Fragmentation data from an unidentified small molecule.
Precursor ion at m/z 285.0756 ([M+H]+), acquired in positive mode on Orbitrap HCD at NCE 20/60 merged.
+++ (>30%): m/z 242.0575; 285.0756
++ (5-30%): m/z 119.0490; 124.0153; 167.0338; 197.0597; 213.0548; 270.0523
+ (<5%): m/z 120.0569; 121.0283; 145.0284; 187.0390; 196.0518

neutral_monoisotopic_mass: 284.0685. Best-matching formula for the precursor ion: C16H13O5+. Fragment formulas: 270.0523 C15H10O5+; 242.0575 C14H10O4+; 119.0490 C8H7O+. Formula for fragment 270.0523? C15H10O5+. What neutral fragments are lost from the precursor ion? CH3 (a methyl radical) to 270.0523. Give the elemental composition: C16H12O5. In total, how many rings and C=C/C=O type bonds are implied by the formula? 11. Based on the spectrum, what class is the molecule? O-methylated flavonoids. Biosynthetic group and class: Shikimates and Phenylpropanoids / Flavonoids / Flavones. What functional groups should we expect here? phenol, methoxy, benzene ring. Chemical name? Genkwanin. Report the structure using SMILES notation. COc1cc(O)c2c(=O)cc(-c3ccc(O)cc3)oc2c1.
